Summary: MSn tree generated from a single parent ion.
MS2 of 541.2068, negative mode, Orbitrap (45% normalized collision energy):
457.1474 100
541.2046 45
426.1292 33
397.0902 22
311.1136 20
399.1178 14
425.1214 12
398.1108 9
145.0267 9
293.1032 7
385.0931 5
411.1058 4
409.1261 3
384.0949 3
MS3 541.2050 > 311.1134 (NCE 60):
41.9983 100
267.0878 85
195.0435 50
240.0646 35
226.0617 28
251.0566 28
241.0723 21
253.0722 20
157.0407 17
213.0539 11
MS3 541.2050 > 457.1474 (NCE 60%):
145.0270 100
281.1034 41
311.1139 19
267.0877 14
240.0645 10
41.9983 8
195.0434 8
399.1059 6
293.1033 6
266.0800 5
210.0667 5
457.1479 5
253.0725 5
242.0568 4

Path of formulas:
C28H28F3N4O4- -(C2H9FO2)-> C26H19F2N4O2-
{"adduct": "[M-H]-", "formula": "C28H29F3N4O4", "smiles": "Cc1ncc(NC(=O)c2cccc(C(F)(F)F)c2)cc1-c1cnc(OC2CCOCC2)c(N2CCOCC2)c1"}
